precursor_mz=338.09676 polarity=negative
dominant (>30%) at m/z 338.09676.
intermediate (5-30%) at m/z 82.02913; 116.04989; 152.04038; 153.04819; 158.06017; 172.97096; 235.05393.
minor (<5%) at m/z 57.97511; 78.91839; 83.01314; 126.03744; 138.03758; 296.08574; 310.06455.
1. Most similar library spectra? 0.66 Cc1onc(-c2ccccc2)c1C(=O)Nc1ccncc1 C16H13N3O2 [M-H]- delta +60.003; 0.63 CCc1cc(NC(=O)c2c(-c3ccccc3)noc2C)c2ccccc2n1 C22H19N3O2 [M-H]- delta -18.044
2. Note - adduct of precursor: [M-H]-
3. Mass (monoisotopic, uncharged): 339.1041
4. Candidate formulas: C10H13N9O5 (+0.2 ppm), C18H17N3O2S (-0.3 ppm), C12H22ClF4NOS (-1.9 ppm); 36 CHNOPSFCl formulas within 5 ppm
5. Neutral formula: C18H17N3O2S
6. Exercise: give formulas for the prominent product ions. 296.08574 C16H14N3OS-; 158.06017 C10H8NO-; 153.04819 C7H9N2S-; 152.04038 C7H8N2S-; 138.03758 C7H8NS-; 126.03744 C6H8NS-; 116.04989 C8H6N-; 82.02913 C4H4NO-
7. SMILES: Cc1onc(-c2ccccc2)c1C(=O)Nc1nc2c(s1)CCCC2
8. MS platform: Orbitrap ID-X
9. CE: NCE 20/45/60 merged
